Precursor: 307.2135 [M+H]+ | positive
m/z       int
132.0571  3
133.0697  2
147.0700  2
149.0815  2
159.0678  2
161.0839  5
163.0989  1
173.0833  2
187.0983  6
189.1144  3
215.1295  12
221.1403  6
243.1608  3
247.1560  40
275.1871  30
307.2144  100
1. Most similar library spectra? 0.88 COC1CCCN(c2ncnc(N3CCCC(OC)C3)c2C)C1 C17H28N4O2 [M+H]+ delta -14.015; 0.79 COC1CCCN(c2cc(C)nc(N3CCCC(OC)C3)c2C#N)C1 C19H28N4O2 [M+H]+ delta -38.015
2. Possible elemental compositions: C16H26N4O2 (+2.1 ppm), C14H31N2O3P (-3.3 ppm), C15H31ClN2O2 (-3.9 ppm), C15H30O6 (+6.5 ppm), C13H30N4O2S (-8.9 ppm); 11 CHNOPSFCl formulas within 10 ppm
3. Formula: C16H26N4O2
4. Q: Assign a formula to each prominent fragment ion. 275.1871 C15H23N4O+; 247.1560 C13H19N4O+; 215.1295 C12H15N4+
5. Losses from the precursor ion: CH4O (methanol) to 275.1871
6. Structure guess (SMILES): COC1CCCN(c2cc(N3CCCC(OC)C3)ncn2)C1
7. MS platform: Bruker timsTOF Pro 2
8. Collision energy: 20/40/60 eV combined
9. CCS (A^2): 175.2
